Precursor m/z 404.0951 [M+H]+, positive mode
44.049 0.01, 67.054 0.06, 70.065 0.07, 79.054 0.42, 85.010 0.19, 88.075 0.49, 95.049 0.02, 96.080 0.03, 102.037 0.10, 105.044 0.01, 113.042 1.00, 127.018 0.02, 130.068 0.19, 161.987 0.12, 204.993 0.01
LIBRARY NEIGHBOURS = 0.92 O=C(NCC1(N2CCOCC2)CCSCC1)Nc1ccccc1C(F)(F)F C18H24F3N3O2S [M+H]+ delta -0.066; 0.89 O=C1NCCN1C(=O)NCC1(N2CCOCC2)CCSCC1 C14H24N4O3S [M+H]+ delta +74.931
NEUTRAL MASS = 403.0888
CANDIDATE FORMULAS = C14H21Cl2F2N3O4 (+0.3 ppm), C15H13N7O7 (+0.4 ppm), C10H16F3N7O5S (-1.9 ppm), C17H23Cl2N3O2S (-2.4 ppm), C19H16F2N3O3P (-4.7 ppm); 92 CHNOPSFCl formulas within 5 ppm
FORMULA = C17H23Cl2N3O2S
GROUPS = tertiary amine, urea, thioether, benzene ring, morpholine, aryl chloride
SMILES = O=C(NCC1(N2CCOCC2)CCSCC1)Nc1ccc(Cl)c(Cl)c1
INSTRUMENT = Orbitrap ID-X
COLLISION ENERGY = NCE 60%
